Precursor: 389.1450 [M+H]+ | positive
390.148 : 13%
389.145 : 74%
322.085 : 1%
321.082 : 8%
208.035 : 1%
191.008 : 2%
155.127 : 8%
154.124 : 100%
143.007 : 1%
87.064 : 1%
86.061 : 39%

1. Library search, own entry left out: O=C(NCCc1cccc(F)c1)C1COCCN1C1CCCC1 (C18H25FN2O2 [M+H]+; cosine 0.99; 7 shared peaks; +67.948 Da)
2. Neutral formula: C18H23ClF2N2O3
3. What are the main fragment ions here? 321.082 C13H16ClF2N2O3+; 154.124 C9H16NO+; 86.061 C4H8NO+
4. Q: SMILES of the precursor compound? O=C(NCc1cc(Cl)ccc1OC(F)F)C1COCCN1C1CCCC1
5. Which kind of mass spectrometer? Bruker timsTOF Pro 2
6. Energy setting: stepped 20/40/60 eV
7. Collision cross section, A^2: 186.4
